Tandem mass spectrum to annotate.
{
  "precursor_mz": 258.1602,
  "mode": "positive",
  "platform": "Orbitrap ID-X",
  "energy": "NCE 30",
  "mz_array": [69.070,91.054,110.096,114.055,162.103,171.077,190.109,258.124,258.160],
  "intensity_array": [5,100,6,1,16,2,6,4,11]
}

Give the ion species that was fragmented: [M+H]+. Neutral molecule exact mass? 257.1528. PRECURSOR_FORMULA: C15H20N3O+. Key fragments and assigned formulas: 162.103 C9H12N3+; 91.054 C7H7+; 69.070 C5H9+. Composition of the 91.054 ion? C7H7+. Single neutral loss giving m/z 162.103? C6H8O. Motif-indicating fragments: 91.054 = benzyl/tropylium. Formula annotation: C15H19N3O. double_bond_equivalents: 8. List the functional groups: aniline nitrogen; benzene ring. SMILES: c1ccc(CNc2nnc(CC3CCCC3)o2)cc1.
